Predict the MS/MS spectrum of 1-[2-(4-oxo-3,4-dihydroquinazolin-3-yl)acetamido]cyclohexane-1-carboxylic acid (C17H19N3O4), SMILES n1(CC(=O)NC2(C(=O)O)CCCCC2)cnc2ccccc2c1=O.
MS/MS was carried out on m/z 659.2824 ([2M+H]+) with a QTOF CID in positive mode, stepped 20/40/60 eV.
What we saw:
330.145:999 187.050:129 176.051:63 98.098:53 147.056:48
